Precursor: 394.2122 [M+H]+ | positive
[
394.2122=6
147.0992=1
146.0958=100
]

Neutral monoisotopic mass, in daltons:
393.2052
Give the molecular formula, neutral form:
C23H27N3O3
Formula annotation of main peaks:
146.0958 C10H12N+
Which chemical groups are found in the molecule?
amide; aniline nitrogen; benzene ring; morpholine
What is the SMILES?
CC(C(=O)NCc1ccc(C(=O)N2CCOCC2)cc1)N1CCc2ccccc21
Instrument:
Orbitrap ID-X
Collision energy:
NCE 20%
